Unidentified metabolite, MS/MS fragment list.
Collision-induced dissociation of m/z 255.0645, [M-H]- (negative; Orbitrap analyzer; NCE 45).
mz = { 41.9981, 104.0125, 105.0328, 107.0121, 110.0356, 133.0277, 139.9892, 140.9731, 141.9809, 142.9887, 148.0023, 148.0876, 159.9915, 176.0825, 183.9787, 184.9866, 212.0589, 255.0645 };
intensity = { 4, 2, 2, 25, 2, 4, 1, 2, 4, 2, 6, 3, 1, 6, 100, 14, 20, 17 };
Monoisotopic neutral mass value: 256.0727
Q: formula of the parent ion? C10H12ClN4O2-
Fragment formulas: 184.9866 C5H2ClN4O2-; 183.9787 C5HClN4O2-; 148.0023 C5N4O2-; 41.9981 CNO-
Can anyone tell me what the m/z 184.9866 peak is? C5H2ClN4O2-
What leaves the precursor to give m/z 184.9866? C5H10
Informative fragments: 41.9981 = cyanate
Formula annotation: C10H13ClN4O2
How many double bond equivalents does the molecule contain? 6
Assign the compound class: Organoheterocyclic compounds > Imidazopyrimidines > Purines and purine derivatives
Anyone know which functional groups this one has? imidazole; pyrimidine; aryl chloride
Candidate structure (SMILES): CCCCCn1c(=O)[nH]c(=O)c2[nH]c(Cl)nc21
